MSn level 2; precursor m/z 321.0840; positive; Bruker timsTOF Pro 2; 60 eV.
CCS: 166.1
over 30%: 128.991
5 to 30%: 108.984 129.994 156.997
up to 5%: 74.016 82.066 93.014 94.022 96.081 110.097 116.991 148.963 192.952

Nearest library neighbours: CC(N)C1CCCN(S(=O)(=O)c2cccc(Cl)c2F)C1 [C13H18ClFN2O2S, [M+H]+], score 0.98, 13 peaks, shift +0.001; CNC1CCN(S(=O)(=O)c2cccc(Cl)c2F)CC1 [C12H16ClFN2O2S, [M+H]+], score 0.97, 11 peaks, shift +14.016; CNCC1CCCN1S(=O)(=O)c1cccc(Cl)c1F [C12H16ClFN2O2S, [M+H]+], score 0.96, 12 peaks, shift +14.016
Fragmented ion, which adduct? [M+H]+
Which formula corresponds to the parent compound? C13H18ClFN2O2S
Which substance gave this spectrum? 1-[1-(2-chloro-5-fluorobenzenesulfonyl)piperidin-3-yl]ethan-1-amine
In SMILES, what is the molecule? c1(F)ccc(Cl)c(S(=O)(=O)N2CCCC(C(C)N)C2)c1
